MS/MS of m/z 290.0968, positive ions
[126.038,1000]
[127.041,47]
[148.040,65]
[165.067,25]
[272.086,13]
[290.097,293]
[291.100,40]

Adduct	[M+H]+
Neutral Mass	289.0885
Formula	C14H15N3O2S
Rdbe	9
Smiles	Cc1csc(CCNC(=O)c2ccc(C(N)=O)cc2)n1
Instrument	Bruker timsTOF Pro 2
Collision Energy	20 eV
Ccs	171.1
